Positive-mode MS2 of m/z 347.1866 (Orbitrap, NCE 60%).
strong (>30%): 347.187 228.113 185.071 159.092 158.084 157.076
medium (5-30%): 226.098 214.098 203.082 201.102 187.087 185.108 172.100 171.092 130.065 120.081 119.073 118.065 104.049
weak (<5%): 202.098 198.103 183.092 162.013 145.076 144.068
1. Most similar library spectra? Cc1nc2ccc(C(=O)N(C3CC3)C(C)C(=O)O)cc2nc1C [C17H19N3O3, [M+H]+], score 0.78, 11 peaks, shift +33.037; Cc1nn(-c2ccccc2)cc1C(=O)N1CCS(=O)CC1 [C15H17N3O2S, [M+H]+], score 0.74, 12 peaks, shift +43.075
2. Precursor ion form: [M+H]+
3. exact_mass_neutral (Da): 346.1794
4. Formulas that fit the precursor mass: C21H22N4O (-0.1 ppm), C13H26N6O3S (+1.8 ppm), C14H19FN10 (+4.3 ppm), C10H24F2N6O5 (+4.9 ppm); 24 CHNOPSFCl formulas within 5 ppm
5. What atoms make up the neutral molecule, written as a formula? C21H22N4O
6. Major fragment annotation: 185.071 C11H9N2O+, 159.092 C10H11N2+, 158.084 C10H10N2+
7. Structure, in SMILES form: Cn1cc(-c2ccncc2)cc1C(=O)N1CCN(c2ccccc2)CC1
